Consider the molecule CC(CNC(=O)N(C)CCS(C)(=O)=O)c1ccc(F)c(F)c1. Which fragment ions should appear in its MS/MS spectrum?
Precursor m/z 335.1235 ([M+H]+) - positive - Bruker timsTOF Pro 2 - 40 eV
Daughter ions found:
intense, > 30 %: 138.059 [C4H12NO2S+], 95.017 [C2H7O2S+]
moderate, 5–30 %: 127.036 [C7H5F2+]
faint, ≤ 5 %: 107.017 [C3H7O2S+], 78.985 [CH3O2S+]
Collision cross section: 170.6
